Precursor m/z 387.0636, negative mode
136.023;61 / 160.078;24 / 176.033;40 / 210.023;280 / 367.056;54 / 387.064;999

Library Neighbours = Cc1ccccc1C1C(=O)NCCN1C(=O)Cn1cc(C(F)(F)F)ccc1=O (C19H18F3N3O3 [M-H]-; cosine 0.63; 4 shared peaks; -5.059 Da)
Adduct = [M-H]-
Formula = C16H15F3N2O4S
Rdbe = 9
Groups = amide; sulfone; benzene ring; pyridine; trifluoromethyl
Smiles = CS(=O)(=O)c1ccc(CNC(=O)c2cccc(OCC(F)(F)F)n2)cc1
Instrument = Bruker timsTOF Pro 2
Collision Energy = 20 eV
Ccs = 197.6
